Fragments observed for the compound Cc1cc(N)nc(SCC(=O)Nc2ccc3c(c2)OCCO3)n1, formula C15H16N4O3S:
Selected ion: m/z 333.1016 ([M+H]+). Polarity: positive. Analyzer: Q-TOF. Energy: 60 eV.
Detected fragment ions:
strong (>30%): 95.061 154.044
medium (5-30%): 108.056 125.017
weak (<5%): 67.029 68.050 71.990 113.017 137.017 164.072
CCS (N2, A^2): 179.2
